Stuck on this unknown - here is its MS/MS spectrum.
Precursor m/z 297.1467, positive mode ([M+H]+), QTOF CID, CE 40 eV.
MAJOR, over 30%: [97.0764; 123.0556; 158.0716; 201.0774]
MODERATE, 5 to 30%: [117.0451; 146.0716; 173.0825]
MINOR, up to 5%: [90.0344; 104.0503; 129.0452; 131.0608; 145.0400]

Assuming [M+H]+, subtracting the adduct gives 297.1467 - 1.0073 = 296.1394 Da for the neutral.
Candidates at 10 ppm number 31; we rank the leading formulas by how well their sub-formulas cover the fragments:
C15H16N6O +2.9 ppm, 100%
C14H20N2O5 +7.4 ppm, 98%
C7H18ClFN10 +1.9 ppm, 97%
Fragment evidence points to C15H16N6O; deviation +2.9 ppm, 11 rings plus double bonds.
Consistent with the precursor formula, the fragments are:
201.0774 C10H9N4O+, loss of C5H8N2
173.0825 C9H9N4+, loss of C6H8N2O
158.0716 C9H8N3+, loss of C6H9N3O
123.0556 C6H7N2O+, loss of C9H10N4
97.0764 C5H9N2+, loss of C10H8N4O
Annotation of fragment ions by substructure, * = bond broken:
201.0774 *C(=O)Nc1cccc(-c2ncn(C)n2)c1
173.0825 *Nc1cccc(-c2ncn(C)n2)c1
158.0716 *c1cccc(-c2ncn(C)n2)c1
123.0556 *C(=O)c1cc(C)nn1C
Identified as Cc1cc(C(=O)Nc2cccc(-c3ncn(C)n3)c2)n(C)n1 (molecular formula C15H16N6O).
